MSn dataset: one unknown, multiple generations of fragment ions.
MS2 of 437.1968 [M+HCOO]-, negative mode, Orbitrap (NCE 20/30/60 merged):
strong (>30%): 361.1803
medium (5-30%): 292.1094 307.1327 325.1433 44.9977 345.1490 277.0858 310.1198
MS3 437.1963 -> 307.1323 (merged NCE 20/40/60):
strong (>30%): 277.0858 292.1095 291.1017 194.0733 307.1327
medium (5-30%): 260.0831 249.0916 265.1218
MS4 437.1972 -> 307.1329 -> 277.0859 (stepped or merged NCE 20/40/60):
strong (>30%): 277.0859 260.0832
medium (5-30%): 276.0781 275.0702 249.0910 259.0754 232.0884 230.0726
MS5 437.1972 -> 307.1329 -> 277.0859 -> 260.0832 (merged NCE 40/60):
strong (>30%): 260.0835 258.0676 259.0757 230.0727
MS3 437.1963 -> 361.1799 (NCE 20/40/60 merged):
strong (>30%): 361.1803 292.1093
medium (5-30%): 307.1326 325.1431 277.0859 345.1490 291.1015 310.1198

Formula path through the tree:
C23H30FO7- -(C3H11FO4)-> C20H19O3- -(C2H6)-> C18H13O3- -(HO)-> C18H12O2-
C23H30FO7- -(C2H4O3)-> C21H26FO4-
- Molecular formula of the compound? C22H29FO5
- Ontology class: Lipids and lipid-like molecules > Steroids and steroid derivatives > Hydroxysteroids
- What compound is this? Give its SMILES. CC1CC2C3CCC4=CC(=O)C=CC4(C)C3(F)C(O)CC2(C)C1(O)C(=O)CO
